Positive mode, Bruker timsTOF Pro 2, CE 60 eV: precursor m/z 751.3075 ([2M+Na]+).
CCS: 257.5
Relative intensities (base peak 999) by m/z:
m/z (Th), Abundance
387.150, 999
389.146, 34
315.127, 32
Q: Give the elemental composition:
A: C19H22F2N2O3
Q: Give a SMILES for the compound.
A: O=C(NC1CCN(C2CCOC2=O)CC1)C1CC1c1c(F)cccc1F
